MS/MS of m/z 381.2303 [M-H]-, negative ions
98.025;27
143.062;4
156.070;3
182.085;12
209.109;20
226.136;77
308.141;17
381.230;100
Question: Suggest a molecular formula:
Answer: C22H30N4O2
Question: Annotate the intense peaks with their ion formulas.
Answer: 308.141 C18H18N3O2-, 226.136 C14H16N3-, 209.109 C14H13N2-, 182.085 C12H10N2-, 156.070 C10H8N2-, 143.062 C9H7N2-, 98.025 C4H4NO2-
Question: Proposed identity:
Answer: N,N-diethyl-4-oxo-4-[2-(4-phenyl-1H-imidazol-2-yl)piperidin-1-yl]butanamide
Question: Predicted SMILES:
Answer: CCN(CC)C(=O)CCC(=O)N1CCCCC1c1nc(-c2ccccc2)c[nH]1
Question: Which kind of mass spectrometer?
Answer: Bruker timsTOF Pro 2
Question: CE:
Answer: stepped 20/40/60 eV
Question: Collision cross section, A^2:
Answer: 196.1
